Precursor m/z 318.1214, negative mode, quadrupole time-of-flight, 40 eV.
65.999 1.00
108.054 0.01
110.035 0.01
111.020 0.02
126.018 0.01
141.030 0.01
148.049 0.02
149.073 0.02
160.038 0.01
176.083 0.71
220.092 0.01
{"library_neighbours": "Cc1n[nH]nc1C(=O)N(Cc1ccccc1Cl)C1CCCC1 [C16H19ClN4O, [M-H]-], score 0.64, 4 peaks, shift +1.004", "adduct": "[M-H]-", "formula": "C14H17N5O4", "smiles": "COc1cc(C(=O)NC2CCCN(c3ncc[nH]c3=O)C2)on1"}
